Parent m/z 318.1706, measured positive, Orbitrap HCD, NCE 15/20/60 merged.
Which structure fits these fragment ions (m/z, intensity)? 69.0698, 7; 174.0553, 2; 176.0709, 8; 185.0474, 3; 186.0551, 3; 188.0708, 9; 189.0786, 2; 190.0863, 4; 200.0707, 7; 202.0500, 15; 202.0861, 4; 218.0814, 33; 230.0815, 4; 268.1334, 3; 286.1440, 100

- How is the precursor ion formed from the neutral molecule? [M+H]+
- What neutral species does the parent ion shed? CH4O (methanol) to 286.1440
- Which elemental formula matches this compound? C18H23NO4
- What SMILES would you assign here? COc1c2c(nc3occc13)C(CC=C(C)C)(OC)C(O)CC2
- Common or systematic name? Haplophyllidine
